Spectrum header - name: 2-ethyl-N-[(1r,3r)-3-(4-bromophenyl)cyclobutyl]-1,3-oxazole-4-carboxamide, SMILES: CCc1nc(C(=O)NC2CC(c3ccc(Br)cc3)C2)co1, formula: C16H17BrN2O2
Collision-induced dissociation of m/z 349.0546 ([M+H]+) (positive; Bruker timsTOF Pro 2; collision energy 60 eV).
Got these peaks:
96.045 5 C5H6NO+
102.047 3 C8H6+
115.055 60 C9H7+
124.041 6 C6H6NO2+
127.055 14 C10H7+
128.063 36 C10H8+
129.071 100 C10H9+
130.078 34 C10H10+
168.966 5 C7H6Br+
CCS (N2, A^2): 184.0
